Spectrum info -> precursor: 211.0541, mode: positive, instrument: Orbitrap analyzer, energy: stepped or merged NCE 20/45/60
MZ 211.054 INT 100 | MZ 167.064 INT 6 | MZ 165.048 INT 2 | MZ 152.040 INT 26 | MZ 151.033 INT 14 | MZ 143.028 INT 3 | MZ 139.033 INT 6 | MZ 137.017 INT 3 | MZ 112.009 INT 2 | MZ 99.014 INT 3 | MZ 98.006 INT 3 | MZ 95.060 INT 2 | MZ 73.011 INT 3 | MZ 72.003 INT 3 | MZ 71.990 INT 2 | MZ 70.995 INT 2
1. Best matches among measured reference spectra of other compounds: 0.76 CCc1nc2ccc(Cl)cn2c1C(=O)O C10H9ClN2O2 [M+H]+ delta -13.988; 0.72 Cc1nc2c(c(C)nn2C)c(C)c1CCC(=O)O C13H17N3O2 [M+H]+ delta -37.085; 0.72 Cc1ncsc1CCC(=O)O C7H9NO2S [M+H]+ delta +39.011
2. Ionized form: [M+H]+
3. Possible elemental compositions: C9H7F5 (+0.2 ppm), C9H10N2O2S (+2.5 ppm), C8H12ClFO3 (+4.4 ppm); 6 CHNOPSFCl formulas within 5 ppm
4. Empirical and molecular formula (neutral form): C9H10N2O2S
5. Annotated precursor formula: C9H11N2O2S+
6. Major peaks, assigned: 167.064 C8H11N2S+, 152.040 C7H8N2S+, 151.033 C7H7N2S+, 139.033 C6H7N2S+, 137.017 C6H5N2S+
7. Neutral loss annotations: CO2 (carbon dioxide) to 167.064
8. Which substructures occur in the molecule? carboxylic acid; imidazole; thiazole
9. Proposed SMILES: CCc1nc2sc(C)cn2c1C(=O)O
